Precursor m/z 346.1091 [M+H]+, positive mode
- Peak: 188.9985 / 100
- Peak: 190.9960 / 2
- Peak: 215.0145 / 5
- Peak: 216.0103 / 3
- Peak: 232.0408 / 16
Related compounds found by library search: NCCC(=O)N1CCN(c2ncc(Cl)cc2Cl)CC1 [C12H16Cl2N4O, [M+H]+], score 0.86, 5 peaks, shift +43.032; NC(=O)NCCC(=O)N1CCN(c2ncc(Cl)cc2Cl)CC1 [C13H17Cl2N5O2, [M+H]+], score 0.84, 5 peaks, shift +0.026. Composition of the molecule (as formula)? C15H21Cl2N3O2. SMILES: CCCCC(O)C(=O)N1CCN(c2ncc(Cl)cc2Cl)CC1. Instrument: Bruker timsTOF Pro 2. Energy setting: 40 eV. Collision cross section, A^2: 183.2.
